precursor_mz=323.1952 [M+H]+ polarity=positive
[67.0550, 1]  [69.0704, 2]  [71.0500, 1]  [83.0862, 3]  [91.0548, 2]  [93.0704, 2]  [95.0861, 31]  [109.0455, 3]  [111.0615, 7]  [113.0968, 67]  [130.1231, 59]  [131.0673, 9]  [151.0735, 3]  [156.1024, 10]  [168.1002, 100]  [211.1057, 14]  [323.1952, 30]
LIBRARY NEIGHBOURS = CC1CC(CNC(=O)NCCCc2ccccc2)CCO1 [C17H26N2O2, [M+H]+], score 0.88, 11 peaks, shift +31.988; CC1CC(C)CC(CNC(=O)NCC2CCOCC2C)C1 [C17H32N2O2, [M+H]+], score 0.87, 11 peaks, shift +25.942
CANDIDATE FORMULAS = C12H27ClN6O2 (-1.5 ppm), C15H25F3N2O2 (+3.4 ppm), C20H28ClF (+4.9 ppm), C14H27FN2O5 (-7.7 ppm), C18H22N6 (-8.3 ppm); 23 CHNOPSFCl formulas within 10 ppm
FORMULA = C15H25F3N2O2
FRAGMENTS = 168.1002 C7H13F3N+; 130.1231 C7H16NO+; 113.0968 C7H13O+
SMILES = C(=O)(NC1CCCC(C(F)(F)F)C1)NC(C)C1CCOCC1
INSTRUMENT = Bruker timsTOF Pro 2
COLLISION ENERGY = stepped 20/40/60 eV
CCS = 173.4
